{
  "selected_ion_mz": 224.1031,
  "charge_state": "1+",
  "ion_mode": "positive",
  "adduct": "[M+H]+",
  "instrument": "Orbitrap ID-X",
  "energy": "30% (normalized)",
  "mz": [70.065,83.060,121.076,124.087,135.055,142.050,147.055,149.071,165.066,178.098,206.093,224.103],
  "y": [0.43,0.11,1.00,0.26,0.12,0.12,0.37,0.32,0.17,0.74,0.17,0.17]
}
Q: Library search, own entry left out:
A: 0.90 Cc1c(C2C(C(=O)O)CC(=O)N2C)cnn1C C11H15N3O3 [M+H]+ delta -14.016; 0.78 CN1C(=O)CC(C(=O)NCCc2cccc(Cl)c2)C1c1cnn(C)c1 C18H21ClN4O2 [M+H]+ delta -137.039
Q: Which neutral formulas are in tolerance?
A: C10H13N3O3 (+0.6 ppm), C8H15F2N3S (+1.6 ppm), C5H14ClN7O (+4.4 ppm), C7H14FN3O4 (-4.5 ppm)
Q: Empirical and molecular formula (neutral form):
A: C10H13N3O3
Q: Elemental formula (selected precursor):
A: C10H14N3O3+
Q: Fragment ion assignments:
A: 178.098 C9H12N3O+; 149.071 C8H9N2O+; 147.055 C8H7N2O+; 121.076 C7H9N2+; 70.065 C4H8N+
Q: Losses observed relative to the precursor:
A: CH2O2 (formic acid (or H2O + CO)) to 178.098
Q: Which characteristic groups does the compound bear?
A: carboxylic acid, lactam, pyrazole
Q: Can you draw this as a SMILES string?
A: CN1C(=O)CC(C(=O)O)C1c1cnn(C)c1
